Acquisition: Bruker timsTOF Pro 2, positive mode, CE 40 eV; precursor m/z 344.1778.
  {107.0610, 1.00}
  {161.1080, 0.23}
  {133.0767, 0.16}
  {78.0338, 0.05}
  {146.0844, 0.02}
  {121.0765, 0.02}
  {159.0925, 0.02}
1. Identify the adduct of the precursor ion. [M+H]+
2. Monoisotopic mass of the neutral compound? 343.1696
3. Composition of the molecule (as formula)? C19H22FN3O2
4. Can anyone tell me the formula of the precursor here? C19H23FN3O2+
5. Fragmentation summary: 78.0338 C5H4N+
6. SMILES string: CN(C(=O)COc1ccccc1F)C1CCN(c2ccccn2)CC1
7. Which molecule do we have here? 2-(2-fluorophenoxy)-N-methyl-N-[1-(pyridin-2-yl)piperidin-4-yl]acetamide
